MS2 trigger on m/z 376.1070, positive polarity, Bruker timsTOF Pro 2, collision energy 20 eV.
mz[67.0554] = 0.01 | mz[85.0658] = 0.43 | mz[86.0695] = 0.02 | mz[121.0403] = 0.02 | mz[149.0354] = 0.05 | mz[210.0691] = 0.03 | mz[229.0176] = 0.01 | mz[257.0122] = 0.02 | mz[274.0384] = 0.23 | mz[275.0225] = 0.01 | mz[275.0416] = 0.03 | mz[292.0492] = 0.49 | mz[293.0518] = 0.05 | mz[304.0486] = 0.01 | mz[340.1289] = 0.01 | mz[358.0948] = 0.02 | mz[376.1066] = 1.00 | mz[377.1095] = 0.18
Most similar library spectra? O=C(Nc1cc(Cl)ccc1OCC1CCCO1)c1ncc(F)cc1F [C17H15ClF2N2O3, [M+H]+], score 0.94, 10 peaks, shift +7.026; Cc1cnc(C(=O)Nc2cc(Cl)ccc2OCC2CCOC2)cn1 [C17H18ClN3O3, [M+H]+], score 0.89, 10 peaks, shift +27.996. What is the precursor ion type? [M+H]+. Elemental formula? C18H18ClN3O4. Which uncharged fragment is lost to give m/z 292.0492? C5H8O. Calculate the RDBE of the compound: 11. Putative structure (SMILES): c1cc(OCC2CCCO2)c(NC(=O)c2cccc(C(N)=O)n2)cc1Cl. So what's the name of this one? N2-{5-chloro-2-[(oxolan-2-yl)methoxy]phenyl}pyridine-2,6-dicarboxamide.
